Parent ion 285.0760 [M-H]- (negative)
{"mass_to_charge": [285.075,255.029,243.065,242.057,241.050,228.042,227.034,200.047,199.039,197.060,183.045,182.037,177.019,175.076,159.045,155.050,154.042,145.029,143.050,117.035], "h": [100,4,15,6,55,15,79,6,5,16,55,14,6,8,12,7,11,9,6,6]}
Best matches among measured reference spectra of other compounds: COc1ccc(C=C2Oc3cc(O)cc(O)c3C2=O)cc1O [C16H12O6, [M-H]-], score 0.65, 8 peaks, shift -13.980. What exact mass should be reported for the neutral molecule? 286.0841. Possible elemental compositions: C11H23ClO2S2 (+1.7 ppm), C10H23O3PS2 (+2.3 ppm), C16H14O5 (-3.0 ppm); 20 CHNOPSFCl formulas within 5 ppm. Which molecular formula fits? C16H14O5. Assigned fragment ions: 241.050 C14H9O4-; 228.042 C13H8O4-; 227.034 C13H7O4-; 197.060 C13H9O2-; 183.045 C12H7O2-. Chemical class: Phenylpropanoids and polyketides > Neoflavonoids > Neoflavans. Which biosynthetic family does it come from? Shikimates and Phenylpropanoids > Flavonoids. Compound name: (4R)-5,7-dihydroxy-4-(4-methoxyphenyl)-3,4-dihydro-2H-1-benzopyran-2-one. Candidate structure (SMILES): COc1ccc(C2CC(=O)Oc3cc(O)cc(O)c32)cc1. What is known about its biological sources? Persicaria perfoliata. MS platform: Orbitrap ID-X, MSn scans merged into one pseudo-MS2. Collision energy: merged NCE 20/40/45/60.
